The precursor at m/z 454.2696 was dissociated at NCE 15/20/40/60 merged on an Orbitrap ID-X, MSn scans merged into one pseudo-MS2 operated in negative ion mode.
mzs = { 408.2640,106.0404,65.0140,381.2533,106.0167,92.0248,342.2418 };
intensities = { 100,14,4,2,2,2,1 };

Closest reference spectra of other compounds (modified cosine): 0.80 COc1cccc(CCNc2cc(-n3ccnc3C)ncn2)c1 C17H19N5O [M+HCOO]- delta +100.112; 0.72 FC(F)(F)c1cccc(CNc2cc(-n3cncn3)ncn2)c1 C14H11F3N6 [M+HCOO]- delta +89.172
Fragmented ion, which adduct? [M+HCOO]-
Formula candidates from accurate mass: C17H39N5O4S (-2.1 ppm), C25H35N3O2 (-3.7 ppm), C20H41ClFN3S (+4.9 ppm); 17 CHNOPSFCl formulas within 5 ppm
Molecular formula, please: C25H35N3O2
Equivalents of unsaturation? 10
Connectivity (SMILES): CC1(O)CCC2C(CCC3C2CCC2(C)C(C(=O)Cn4cc(C#N)cn4)CCC32)C1
What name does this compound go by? Zuranolone
